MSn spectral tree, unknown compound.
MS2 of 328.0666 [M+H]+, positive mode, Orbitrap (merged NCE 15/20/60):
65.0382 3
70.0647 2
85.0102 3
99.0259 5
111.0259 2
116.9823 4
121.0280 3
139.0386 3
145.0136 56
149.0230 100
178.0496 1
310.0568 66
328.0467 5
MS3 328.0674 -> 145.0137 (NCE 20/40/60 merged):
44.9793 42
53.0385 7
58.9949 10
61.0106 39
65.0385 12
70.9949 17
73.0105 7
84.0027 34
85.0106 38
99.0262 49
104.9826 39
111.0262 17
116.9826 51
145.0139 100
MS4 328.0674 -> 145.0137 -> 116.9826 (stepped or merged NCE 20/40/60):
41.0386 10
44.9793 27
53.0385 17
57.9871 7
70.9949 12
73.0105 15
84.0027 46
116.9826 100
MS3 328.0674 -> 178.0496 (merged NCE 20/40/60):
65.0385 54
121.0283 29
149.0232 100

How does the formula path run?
C14H18NO4S2+ -(C8H9NO4)-> C6H9S2+ -(C2H4)-> C4H5S2+
C14H18NO4S2+ -(C5H10OS2)-> C9H8NO3+
formula	C14H17NO4S2
smiles	S1CCSCC(O)(CNC(=O)c2ccc3c(c2)OCO3)C1
